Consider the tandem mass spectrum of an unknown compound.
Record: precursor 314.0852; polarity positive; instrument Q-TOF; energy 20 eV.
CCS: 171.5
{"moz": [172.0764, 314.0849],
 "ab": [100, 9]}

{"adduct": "[M+H]+", "formula": "C17H15NO3S", "smiles": "c1(S(=O)(=O)Cc2nc(-c3ccccc3)oc2C)ccccc1"}
